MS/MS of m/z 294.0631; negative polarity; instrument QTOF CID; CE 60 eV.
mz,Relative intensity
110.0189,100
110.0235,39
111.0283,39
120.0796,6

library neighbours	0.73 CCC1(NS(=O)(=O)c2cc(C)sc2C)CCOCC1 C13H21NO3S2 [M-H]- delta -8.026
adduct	[M-H]-
neutral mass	295.0701
formula	C14H17NO2S2
name	N-(2-ethylphenyl)-2,5-dimethylthiophene-3-sulfonamide
smiles	CCc1ccccc1NS(=O)(=O)c1cc(C)sc1C
